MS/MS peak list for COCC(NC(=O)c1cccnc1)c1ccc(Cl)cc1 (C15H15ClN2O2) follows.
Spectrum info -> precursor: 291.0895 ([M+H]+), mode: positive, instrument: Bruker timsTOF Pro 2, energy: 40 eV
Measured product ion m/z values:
          mz    abundance          Ion
     78.0338           25       C5H4N+
     79.0415           13       C5H5N+
     80.0495           53       C5H6N+
     96.0446            8
    105.0703            6        C8H9+
    106.0292           16      C6H4NO+
    108.0448           14      C6H6NO+
    123.0558          100     C6H7N2O+
    134.0728            8
    137.0157           10      C8H6Cl+
    140.0265           15     C7H7ClN+
Ion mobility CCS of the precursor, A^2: 178.3
